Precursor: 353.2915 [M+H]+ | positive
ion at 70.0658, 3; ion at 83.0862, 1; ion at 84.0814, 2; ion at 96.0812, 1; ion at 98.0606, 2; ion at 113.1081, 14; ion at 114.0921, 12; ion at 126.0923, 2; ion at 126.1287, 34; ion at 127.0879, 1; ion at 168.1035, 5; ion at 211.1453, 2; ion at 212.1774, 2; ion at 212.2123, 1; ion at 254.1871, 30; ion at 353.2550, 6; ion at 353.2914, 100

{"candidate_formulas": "C19H36N4O2 (+1.1 ppm), C16H37FN4O3 (-2.1 ppm), C12H33FN10O (+5.5 ppm), C17H35F3N4 (+8.1 ppm); 8 CHNOPSFCl formulas within 10 ppm", "formula": "C19H36N4O2", "rdbe": "4", "smiles": "CC1CCC(C)N1CCN1CCN(C(=O)CNCC2CCCO2)CC1", "instrument": "Bruker timsTOF Pro 2", "collision_energy": "20/40/60 eV combined", "ccs": "182.1"}
